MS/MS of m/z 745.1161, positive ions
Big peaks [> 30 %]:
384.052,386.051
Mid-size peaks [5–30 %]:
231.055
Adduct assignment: [2M+Na]+. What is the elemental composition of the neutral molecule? C17H13ClFN3O3. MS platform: Bruker timsTOF Pro 2. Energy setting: 40 eV. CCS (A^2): 275.4.
